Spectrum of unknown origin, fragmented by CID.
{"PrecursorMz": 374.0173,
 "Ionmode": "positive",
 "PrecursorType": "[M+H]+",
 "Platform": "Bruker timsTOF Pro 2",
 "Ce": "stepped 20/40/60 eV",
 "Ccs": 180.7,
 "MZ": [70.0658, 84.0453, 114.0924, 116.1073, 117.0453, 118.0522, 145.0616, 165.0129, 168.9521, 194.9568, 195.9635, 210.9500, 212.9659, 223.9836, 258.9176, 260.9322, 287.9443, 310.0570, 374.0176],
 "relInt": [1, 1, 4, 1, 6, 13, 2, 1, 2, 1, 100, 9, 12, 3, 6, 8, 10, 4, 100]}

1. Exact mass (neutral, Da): 373.0096
2. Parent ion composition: C13H17BrN3O3S+
3. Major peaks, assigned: 287.9443 C8H7BrN3O2S+, 195.9635 C7H5BrN2+, 118.0522 C7H6N2+
4. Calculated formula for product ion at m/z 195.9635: C7H5BrN2+
5. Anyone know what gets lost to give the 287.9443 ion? C5H10O
6. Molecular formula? C13H16BrN3O3S
7. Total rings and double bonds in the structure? 7
8. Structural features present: sulfonamide; pyridine; aryl bromide
9. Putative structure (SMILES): CCOC1(C)CN(S(=O)(=O)c2c[nH]c3ncc(Br)cc23)C1
10. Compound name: 1-({5-bromo-1H-pyrrolo[2,3-b]pyridin-3-yl}sulfonyl)-3-ethoxy-3-methylazetidine
